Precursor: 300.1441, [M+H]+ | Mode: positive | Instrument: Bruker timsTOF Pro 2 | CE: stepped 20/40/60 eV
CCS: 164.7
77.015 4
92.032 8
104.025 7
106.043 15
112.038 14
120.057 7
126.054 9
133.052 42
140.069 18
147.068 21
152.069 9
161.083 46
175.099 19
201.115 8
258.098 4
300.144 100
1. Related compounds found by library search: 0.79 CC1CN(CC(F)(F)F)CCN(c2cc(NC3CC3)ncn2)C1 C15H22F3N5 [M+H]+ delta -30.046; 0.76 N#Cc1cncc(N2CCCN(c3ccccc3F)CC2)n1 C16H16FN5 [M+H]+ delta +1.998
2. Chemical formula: C13H16F3N5
3. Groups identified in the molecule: tertiary amine; nitrile; trifluoromethyl
4. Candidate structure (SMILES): CC1CN(CC(F)(F)F)CCN(c2cnc(C#N)cn2)C1
